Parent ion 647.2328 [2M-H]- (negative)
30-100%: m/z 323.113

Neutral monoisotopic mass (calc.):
324.1198
Write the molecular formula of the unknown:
C15H15F3N4O
Which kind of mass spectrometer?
Bruker timsTOF Pro 2
Energy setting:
20 eV
CCS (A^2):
243.4
